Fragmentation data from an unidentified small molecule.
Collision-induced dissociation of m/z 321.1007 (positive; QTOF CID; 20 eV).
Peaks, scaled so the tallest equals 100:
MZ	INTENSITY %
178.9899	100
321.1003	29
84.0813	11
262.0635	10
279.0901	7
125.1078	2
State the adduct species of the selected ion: [M+H]+
Theoretical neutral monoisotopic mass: 320.0928
Parent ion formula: C16H18ClN2O3+
Which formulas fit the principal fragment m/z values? 279.0901 C14H16ClN2O2+, 262.0635 C14H13ClNO2+, 178.9899 C9H4ClO2+, 84.0813 C5H10N+
Formula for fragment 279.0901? C14H16ClN2O2+
Which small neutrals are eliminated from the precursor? C2H2O (ketene) to 279.0901
Which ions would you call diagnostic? 84.0813 = tetrahydropyridinium (piperidine type)
Formula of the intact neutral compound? C16H17ClN2O3
DBE: 9
What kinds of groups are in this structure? amide, benzene ring, piperidine, furan, aryl chloride
Can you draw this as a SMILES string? N1(C(=O)c2c(Cl)oc3ccccc23)CCC(NC(C)=O)CC1
Identify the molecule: N-[1-(2-chloro-1-benzofuran-3-carbonyl)piperidin-4-yl]acetamide
